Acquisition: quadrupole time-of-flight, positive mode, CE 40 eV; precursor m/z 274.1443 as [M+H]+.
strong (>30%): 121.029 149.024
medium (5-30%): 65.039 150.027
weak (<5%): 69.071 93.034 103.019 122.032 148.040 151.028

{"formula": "C16H19NO3", "smiles": "C=CCN(C(=O)c1cccc(C(=O)O)c1)C1CCCC1", "name": "3-[cyclopentyl(prop-2-en-1-yl)carbamoyl]benzoic acid"}
